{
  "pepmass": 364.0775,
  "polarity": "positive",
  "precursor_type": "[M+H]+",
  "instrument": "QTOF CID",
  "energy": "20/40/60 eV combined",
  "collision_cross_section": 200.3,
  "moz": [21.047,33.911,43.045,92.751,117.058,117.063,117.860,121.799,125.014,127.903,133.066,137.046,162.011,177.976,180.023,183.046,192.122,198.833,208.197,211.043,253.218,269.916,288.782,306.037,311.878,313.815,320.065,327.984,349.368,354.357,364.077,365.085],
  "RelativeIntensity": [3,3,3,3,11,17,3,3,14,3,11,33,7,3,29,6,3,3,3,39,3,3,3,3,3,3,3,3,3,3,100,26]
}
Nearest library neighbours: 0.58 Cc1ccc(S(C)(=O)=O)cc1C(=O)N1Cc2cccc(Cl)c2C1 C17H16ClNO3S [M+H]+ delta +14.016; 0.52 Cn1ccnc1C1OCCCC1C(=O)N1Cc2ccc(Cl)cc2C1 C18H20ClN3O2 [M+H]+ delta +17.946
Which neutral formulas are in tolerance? C18H18ClNO3S (+1.7 ppm), C9H17ClF2N5O4P (+7.6 ppm), C16H11F2N3O5 (+9.8 ppm); 123 CHNOPSFCl formulas within 10 ppm
Molecular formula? C18H18ClNO3S
Mass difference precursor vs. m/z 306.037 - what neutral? C3H6O
Identify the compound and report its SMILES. Cc1cc(S(C)(=O)=O)cc(C(=O)N2Cc3cccc(Cl)c3C2)c1C
Compound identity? 4-chloro-2-(5-methanesulfonyl-2,3-dimethylbenzoyl)-2,3-dihydro-1H-isoindole
